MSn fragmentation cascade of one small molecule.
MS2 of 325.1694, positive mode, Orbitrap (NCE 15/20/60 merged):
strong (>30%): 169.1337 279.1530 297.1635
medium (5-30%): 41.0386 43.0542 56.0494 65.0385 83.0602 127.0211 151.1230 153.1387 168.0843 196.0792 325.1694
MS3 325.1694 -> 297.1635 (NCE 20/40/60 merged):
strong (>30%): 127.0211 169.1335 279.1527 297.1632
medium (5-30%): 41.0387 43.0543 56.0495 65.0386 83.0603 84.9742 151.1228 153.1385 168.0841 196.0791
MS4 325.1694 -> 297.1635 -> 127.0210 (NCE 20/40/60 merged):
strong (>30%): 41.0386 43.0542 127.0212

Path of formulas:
C15H25N4O2S+ -(N2)-> C15H25N2O2S+
1. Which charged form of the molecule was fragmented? [M+H]+
2. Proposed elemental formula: C15H24N4O2S
3. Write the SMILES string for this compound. CCCc1nnsc1C(=O)N1CCN(CC(O)C2CC2)CC1
